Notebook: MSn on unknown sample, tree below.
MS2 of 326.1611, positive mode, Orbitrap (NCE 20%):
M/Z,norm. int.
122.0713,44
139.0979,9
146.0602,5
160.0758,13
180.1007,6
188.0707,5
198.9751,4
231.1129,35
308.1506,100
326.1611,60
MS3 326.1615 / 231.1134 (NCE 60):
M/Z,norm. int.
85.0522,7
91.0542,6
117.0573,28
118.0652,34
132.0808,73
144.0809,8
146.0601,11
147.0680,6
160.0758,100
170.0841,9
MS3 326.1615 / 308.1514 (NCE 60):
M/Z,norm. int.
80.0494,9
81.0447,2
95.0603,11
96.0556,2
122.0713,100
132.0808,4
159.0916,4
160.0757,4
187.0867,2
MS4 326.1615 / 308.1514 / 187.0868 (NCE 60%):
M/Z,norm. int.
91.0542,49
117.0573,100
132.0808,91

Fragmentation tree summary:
C17H20N5O2+, minus C4H5N3 gives C13H15N2O2+
C17H20N5O2+, minus H2O gives C17H18N5O+, minus C6H7N3 gives C11H11N2O+
ADDUCT	[M+H]+
FORMULA	C17H19N5O2
SMILES	Cn1ccc2c(OCC(=O)NCCNc3ncccn3)cccc21
NAME	2-[(1-methyl-1H-indol-4-yl)oxy]-N-[2-(2-pyrimidinylamino)ethyl]acetamide
